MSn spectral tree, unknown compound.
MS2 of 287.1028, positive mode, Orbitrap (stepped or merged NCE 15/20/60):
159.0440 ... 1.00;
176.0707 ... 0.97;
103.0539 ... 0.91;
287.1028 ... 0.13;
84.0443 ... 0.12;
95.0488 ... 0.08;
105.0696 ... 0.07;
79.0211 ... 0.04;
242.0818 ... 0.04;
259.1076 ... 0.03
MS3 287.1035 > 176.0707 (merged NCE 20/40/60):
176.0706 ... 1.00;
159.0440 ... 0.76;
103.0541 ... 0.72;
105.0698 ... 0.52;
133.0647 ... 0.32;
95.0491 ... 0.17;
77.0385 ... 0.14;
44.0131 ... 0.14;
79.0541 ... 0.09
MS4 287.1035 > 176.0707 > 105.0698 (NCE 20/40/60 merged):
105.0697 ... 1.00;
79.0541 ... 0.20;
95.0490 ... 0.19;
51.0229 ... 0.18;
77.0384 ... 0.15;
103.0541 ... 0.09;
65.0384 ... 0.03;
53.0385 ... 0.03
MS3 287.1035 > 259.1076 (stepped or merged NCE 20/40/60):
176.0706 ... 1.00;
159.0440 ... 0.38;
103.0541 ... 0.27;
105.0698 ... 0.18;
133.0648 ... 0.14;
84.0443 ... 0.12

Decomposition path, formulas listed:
C15H15N2O4+ -(C5H5NO2)-> C10H10NO2+ -(C2HNO2)-> C8H9+
C15H15N2O4+ -(CO)-> C14H15N2O3+
Q: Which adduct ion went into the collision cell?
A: [M+H]+
Q: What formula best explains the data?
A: C15H14N2O4
Q: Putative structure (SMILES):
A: Cc1ccc2oc(C(=O)NC3CCC(=O)NC3=O)cc2c1
